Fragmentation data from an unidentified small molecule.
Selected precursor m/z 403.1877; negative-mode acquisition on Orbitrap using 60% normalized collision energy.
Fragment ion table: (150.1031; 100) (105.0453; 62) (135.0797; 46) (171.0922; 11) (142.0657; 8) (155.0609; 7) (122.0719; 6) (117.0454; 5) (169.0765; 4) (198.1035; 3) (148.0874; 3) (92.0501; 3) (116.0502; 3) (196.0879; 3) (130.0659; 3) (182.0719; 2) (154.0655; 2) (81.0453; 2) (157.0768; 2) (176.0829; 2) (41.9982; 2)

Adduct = [M-H]-
Neutral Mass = 404.1961
Formula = C22H24N6O2
Rdbe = 14
Groups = amide, benzene ring, pyrazole
Smiles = Cn1nc2c(c1NC(=O)C(=O)N1CCc3c(cnn3-c3ccccc3)C1)CCCC2
